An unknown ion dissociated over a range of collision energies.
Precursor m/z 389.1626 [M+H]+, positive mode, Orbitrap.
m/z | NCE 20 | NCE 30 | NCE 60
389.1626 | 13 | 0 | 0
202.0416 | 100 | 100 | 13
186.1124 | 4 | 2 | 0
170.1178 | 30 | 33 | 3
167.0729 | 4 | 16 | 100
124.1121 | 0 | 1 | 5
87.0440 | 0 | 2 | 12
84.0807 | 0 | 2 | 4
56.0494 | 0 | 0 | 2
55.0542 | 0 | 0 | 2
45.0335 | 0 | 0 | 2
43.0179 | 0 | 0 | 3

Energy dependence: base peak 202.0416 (C12H9ClN+) at low CE -> 167.0729 (C12H9N+) at high CE.
FRAGMENTS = 202.0416 C12H9ClN+, 170.1178 C9H16NO2+, 167.0729 C12H9N+, 87.0440 C4H7O2+
FORMULA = C21H25ClN2O3
SMILES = C1CC(OC(c2ccc(Cl)cc2)c2ccccn2)CCN1CCCC(=O)O
NAME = Bepotastine
